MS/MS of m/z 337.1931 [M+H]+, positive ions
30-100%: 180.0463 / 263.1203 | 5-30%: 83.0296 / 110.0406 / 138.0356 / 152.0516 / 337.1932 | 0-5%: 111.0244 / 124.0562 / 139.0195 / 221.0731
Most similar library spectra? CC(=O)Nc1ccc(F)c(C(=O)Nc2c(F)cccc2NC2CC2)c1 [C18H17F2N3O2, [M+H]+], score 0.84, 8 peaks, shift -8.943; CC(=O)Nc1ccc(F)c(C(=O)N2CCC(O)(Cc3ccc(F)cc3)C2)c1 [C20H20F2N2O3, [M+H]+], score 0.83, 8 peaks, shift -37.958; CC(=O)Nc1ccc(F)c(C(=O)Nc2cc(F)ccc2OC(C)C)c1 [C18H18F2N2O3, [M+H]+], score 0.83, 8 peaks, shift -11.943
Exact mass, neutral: 336.1849
Candidate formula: C18H25FN2O3
Label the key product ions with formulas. 263.1203 C14H16FN2O2+, 180.0463 C9H7FNO2+, 152.0516 C8H7FNO+, 138.0356 C7H5FNO+, 110.0406 C6H5FN+
Compound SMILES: CC(=O)Nc1ccc(F)c(C(=O)N2CCC(OCC(C)C)CC2)c1
Instrument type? Bruker timsTOF Pro 2
Energy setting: stepped 20/40/60 eV
CCS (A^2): 185.4
